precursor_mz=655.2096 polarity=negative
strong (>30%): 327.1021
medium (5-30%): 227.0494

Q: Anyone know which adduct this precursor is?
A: [2M-H]-
Q: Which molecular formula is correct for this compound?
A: C14H20N2O5S
Q: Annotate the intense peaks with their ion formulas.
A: 327.1021 C14H19N2O5S-, 227.0494 C9H11N2O3S-
Q: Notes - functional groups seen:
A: carboxylic acid, amide, sulfonamide, benzene ring
Q: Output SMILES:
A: S(=O)(=O)(c1ccc(C(=O)NC(C)(C)CC(=O)O)cc1)N(C)C
Q: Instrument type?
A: Bruker timsTOF Pro 2
Q: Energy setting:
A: 40 eV
Q: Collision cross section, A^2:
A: 238.8
